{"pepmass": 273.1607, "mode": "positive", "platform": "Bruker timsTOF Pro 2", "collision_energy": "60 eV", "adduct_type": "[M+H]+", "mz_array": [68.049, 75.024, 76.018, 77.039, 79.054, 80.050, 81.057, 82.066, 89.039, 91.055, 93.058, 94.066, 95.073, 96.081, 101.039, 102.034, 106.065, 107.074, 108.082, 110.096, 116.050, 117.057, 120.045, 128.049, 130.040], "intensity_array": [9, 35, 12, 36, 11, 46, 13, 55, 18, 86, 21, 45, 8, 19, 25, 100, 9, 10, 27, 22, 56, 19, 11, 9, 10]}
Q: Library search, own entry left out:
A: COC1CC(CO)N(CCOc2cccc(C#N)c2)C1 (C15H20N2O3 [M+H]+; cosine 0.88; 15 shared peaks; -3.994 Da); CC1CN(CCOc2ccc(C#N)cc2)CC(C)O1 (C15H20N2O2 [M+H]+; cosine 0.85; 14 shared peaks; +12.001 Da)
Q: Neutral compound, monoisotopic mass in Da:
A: 272.1525
Q: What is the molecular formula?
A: C16H20N2O2
Q: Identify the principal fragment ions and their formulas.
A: 116.050 C8H6N+; 102.034 C7H4N+; 94.066 C6H8N+; 91.055 C7H7+; 82.066 C5H8N+; 80.050 C5H6N+; 77.039 C6H5+; 75.024 C6H3+
Q: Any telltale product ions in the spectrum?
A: 77.039 = phenyl
Q: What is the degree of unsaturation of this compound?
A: 8
Q: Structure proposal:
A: N#Cc1ccc(OCCNC2CCOC2C2CC2)cc1
Q: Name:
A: 4-{2-[(2-cyclopropyloxolan-3-yl)amino]ethoxy}benzonitrile
